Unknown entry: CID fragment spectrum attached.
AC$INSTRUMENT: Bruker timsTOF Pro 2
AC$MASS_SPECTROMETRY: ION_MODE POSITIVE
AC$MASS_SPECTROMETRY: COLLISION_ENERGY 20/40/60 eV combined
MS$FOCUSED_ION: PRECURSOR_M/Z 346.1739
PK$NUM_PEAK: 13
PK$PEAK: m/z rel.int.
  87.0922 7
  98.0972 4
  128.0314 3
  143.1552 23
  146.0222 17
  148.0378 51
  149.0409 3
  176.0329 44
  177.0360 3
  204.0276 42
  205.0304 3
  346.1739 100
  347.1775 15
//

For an [M+H]+ ion, the uncharged species has mass 346.1739 - 1.0073 = 345.1666 Da.
Of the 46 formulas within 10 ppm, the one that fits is C16H22F3N3O2 (+0.6 ppm, RDBE 6).
Reading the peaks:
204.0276 C8H5F3NO2+, loss of C8H18N2
176.0329 C7H5F3NO+, loss of C9H18N2O
148.0378 C6H5F3N+, loss of C10H18N2O2
146.0222 C6H3F3N+, loss of C10H20N2O2
143.1552 C8H19N2+, loss of C8H4F3NO2
98.0972 C6H12N+, loss of C10H11F3N2O2
87.0922 C4H11N2+, loss of C12H12F3NO2
Candidate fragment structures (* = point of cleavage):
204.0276 *C(=O)Cn1cccc(C(F)(F)F)c1=O
176.0329 *Cn1cccc(C(F)(F)F)c1=O
143.1552 *N1CC(CC)C(N(C)C)C1
Pretty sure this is 1-{2-[3-(dimethylamino)-4-ethylpyrrolidin-1-yl]-2-oxoethyl}-3-(trifluoromethyl)-1,2-dihydropyridin-2-one, C16H22F3N3O2, SMILES CCC1CN(C(=O)Cn2cccc(C(F)(F)F)c2=O)CC1N(C)C.
